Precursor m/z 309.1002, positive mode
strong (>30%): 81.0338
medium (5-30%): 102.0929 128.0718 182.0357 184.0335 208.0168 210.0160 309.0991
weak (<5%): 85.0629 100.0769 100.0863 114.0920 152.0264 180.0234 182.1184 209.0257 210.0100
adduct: [M+H]+
neutral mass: 308.0928
formula: C15H17ClN2O3
smiles: O=C(c1cc(Cl)c[nH]1)N(Cc1ccco1)CC1CCCO1
instrument: Bruker timsTOF Pro 2
collision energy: 20 eV
ccs: 169.4
